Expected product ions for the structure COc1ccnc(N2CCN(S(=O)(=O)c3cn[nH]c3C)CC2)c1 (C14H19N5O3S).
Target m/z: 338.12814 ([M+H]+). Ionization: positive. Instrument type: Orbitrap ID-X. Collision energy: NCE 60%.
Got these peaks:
strong (>30%): 124.06296 [C6H8N2O+] 125.07074 [C6H9N2O+] 137.07077 [C7H9N2O+]
medium (5-30%): 95.06017 [C5H7N2+] 126.05471 149.07085 [C8H9N2O+] 151.08646 [C8H11N2O+] 163.08658 [C9H11N2O+]
